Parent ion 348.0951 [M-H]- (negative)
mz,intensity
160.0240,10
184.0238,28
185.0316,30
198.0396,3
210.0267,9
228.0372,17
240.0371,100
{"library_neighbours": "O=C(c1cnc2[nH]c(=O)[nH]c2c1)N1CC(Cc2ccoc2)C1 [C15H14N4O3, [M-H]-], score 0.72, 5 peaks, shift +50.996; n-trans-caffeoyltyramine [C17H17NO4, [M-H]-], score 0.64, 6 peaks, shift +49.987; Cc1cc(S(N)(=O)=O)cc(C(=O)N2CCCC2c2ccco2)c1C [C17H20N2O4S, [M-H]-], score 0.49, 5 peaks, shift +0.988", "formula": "C17H14F3N3O2", "smiles": "O=C(NCCc1ccc(O)cc1)c1ccc2nc(C(F)(F)F)[nH]c2c1", "instrument": "Orbitrap ID-X", "collision_energy": "NCE 60%"}
